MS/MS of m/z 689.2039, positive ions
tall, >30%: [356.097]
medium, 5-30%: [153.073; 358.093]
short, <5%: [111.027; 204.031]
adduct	[2M+Na]+
formula	C14H23NO4S2
smiles	COCCS(=O)(=O)CC(=O)NC(c1cccs1)C(C)(C)C
instrument	Bruker timsTOF Pro 2
collision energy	60 eV
ccs	254.2
